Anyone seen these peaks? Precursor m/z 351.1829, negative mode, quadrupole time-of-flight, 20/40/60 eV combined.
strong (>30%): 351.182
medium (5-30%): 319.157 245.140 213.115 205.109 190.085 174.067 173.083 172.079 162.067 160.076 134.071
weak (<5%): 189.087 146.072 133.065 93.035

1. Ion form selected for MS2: [M-H]-
2. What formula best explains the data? C20H24N4O2
3. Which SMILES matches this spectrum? COC1CC(c2nc(C3CC3)n[nH]2)N(CC2=Cc3ccccc3OC2)C1
4. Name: 5-[(2S,4R)-1-[(2H-chromen-3-yl)methyl]-4-methoxypyrrolidin-2-yl]-3-cyclopropyl-1H-1,2,4-triazole
